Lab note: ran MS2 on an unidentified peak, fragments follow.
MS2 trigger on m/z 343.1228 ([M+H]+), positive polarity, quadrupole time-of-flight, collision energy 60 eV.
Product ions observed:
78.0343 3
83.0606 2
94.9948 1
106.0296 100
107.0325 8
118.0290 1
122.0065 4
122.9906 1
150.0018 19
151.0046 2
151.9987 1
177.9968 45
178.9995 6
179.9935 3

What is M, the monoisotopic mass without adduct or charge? 342.1150. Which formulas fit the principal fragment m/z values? 177.9968 C8H4NO2S+; 150.0018 C7H4NOS+; 122.0065 C6H4NS+; 78.0343 C5H4N+. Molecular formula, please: C17H18N4O2S. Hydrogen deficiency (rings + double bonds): 11. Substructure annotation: amide; piperidine; furan; imidazole; thiazole. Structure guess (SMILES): Cc1nccn1C1CCCN(C(=O)c2csc(-c3ccco3)n2)C1.
